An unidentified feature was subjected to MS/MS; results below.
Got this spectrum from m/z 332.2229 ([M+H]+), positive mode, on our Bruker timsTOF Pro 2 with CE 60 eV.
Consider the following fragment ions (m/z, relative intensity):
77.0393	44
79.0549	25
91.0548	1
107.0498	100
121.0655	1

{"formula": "C20H29NO3", "groups": "tertiary amine, benzene ring, morpholine", "smiles": "c1ccc(OC2CCCC2)c(CN2CCOC3(CCOCC3)C2)c1", "name": "4-{[2-(cyclopentyloxy)phenyl]methyl}-1,9-dioxa-4-azaspiro[5.5]undecane"}
